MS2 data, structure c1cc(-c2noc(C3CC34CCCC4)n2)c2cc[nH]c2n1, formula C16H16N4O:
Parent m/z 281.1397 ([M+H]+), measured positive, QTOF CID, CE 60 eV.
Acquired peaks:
M (5-30%): m/z 143.0484 / 90.0346 / 91.0421 / 106.0425 / 78.0345 / 159.0434 / 131.0482
S (above 30% of base peak): m/z 160.0510 / 144.0561 / 118.0528 [C7H6N2+] / 105.0454 [C6H5N2+] / 117.0451 [C7H5N2+]
